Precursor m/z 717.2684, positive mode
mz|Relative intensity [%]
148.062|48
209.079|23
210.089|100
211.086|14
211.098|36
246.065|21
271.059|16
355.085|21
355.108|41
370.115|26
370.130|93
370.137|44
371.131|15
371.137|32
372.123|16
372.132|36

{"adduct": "[2M+Na]+", "neutral_mass": "347.1401", "formula": "C18H22ClN3O2", "rdbe": "9", "smiles": "Cc1nn(C)c(C)c1OCC(=O)NCC1(c2ccccc2Cl)CC1", "instrument": "Bruker timsTOF Pro 2", "collision_energy": "60 eV", "ccs": "264.4"}
